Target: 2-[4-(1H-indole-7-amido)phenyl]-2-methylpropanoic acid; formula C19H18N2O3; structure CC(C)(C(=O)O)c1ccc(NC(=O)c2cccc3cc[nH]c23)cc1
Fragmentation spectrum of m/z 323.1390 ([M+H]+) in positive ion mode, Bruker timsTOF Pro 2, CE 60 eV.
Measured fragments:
above 30% of base peak: m/z 116.050 [C8H6N+]
5-30%: m/z 89.039, 144.045 [C9H6NO+]
below 5%: m/z 91.055, 118.066 [C8H8N+]
Ion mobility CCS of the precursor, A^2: 184.2
